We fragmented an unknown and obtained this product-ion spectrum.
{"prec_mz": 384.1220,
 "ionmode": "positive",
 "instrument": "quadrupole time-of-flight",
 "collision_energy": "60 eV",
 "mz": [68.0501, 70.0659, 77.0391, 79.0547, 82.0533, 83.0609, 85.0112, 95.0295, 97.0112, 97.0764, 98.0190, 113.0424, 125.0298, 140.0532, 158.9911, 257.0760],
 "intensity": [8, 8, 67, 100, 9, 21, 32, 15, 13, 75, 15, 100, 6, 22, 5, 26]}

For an [M+H]+ ion, the uncharged species has mass 384.1220 - 1.0073 = 383.1147 Da.
formula_candidates=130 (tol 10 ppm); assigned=C17H22FN3O2S2; error=+2.5 ppm; rdbe=8
The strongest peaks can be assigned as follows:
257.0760 C11H14FN2O2S+, loss of C6H9NS
140.0532 C7H10NS+, loss of C10H13FN2O2S
97.0764 C5H9N2+, loss of C12H14FNO2S2
95.0295 C6H4F+, loss of C11H19N3O2S2
83.0609 C4H7N2+, loss of C13H16FNO2S2
79.0547 C6H7+, loss of C11H16FN3O2S2
77.0391 C6H5+, loss of C11H18FN3O2S2; phenyl
The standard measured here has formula C17H22FN3O2S2 and structure CC(C)c1cnc(CN2CCN(S(=O)(=O)c3ccc(F)cc3)CC2)s1.
